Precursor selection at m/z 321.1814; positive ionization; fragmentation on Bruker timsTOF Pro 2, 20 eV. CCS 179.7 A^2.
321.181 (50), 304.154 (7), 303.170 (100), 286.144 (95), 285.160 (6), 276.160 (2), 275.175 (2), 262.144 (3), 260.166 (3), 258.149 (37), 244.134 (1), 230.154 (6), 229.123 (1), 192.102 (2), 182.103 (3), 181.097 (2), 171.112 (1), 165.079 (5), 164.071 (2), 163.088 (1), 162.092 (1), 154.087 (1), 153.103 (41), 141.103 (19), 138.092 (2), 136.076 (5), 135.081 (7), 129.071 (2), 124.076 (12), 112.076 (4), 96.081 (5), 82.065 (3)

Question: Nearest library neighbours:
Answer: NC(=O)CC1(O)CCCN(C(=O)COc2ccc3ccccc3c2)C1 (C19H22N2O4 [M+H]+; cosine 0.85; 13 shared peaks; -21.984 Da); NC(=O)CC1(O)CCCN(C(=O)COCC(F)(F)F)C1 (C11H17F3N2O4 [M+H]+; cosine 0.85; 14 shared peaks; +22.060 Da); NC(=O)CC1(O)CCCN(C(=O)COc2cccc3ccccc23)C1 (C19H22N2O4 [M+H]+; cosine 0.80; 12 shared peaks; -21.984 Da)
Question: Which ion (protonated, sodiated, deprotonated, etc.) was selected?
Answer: [M+H]+
Question: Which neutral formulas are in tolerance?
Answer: C17H24N2O4 (+1.6 ppm), C10H21F5N6 (-2.1 ppm), C15H26F2N2OS (+2.3 ppm), C15H21FN6O (-6.1 ppm); 27 CHNOPSFCl formulas within 10 ppm
Question: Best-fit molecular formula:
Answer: C17H24N2O4
Question: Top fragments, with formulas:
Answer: 303.170 C17H23N2O3+, 286.144 C17H20NO3+, 153.103 C8H13N2O+
Question: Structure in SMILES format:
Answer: CCc1ccc(OCC(=O)N2CCCC(O)(CC(N)=O)C2)cc1
